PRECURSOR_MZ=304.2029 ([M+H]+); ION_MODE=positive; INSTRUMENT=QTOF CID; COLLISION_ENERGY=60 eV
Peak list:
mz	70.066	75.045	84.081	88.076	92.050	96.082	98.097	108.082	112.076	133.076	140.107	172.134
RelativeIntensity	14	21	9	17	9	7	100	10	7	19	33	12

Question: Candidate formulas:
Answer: C17H25N3O2 (+3.1 ppm), C12H25F4N3O (+7.4 ppm), C14H29N3O2S (-8.0 ppm); 11 CHNOPSFCl formulas within 10 ppm
Question: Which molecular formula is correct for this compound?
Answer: C17H25N3O2
Question: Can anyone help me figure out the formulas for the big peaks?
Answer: 140.107 C8H14NO+, 133.076 C8H9N2+, 98.097 C6H12N+, 88.076 C4H10NO+, 75.045 C3H7O2+
Question: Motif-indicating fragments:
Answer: 84.081 = tetrahydropyridinium (piperidine type)
Question: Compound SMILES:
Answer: COC(CN1CCCCC1c1nc2ccccc2n1C)OC
